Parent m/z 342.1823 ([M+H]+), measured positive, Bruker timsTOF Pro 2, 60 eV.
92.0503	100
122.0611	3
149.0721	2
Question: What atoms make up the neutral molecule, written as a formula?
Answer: C19H23N3O3
Question: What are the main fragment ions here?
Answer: 92.0503 C6H6N+
Question: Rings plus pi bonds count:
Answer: 10
Question: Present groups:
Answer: amide, methoxy, aniline nitrogen, benzene ring, pyridine, piperazine
Question: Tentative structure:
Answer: COc1cccc(N2CCN(C(=O)c3ncc(C)cc3OC)CC2)c1
